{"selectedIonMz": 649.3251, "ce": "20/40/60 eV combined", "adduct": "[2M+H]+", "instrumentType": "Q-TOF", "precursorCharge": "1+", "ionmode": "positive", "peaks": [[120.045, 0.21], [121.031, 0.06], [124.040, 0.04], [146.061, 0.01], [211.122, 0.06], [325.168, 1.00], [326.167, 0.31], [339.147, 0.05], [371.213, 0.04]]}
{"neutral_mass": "324.1586", "formula": "C18H20N4O2", "smiles": "Cc1ncccc1C(=O)NCC1CC(=O)N(C)C1c1cccnc1", "name": "2-methyl-N-{[(2R,3S)-1-methyl-5-oxo-2-(pyridin-3-yl)pyrrolidin-3-yl]methyl}pyridine-3-carboxamide"}
